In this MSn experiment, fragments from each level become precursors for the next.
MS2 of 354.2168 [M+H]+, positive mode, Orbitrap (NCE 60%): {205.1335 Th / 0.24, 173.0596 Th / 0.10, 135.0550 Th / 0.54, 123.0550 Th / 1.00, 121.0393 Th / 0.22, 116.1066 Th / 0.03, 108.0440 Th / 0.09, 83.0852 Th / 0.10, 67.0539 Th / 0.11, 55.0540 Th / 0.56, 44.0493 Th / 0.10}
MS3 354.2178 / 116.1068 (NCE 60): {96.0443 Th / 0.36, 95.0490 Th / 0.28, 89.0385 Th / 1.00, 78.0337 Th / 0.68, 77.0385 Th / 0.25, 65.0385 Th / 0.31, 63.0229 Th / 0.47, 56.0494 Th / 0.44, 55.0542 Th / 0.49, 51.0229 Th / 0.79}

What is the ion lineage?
C21H28N3O2+, minus C15H14N2O gives C6H14NO+
What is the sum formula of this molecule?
C21H27N3O2
2D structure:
CCC(CC)(CO)CNc1ncccc1C(=O)N1CCc2ccccc21
